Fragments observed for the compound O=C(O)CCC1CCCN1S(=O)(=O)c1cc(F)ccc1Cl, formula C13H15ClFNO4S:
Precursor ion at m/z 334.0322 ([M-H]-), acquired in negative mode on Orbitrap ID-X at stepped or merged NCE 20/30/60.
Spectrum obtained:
strong (>30%): 207.9633 290.0418 [C12H14ClFNO2S-] 334.0317 [C13H14ClFNO4S-]
medium (5-30%): 63.9620 [O2S-] 64.9698 [HO2S-] 77.9651 [NO2S-] 108.0251 128.9908 [C6H3ClF-] 144.0017 158.9915 192.9526 226.0798
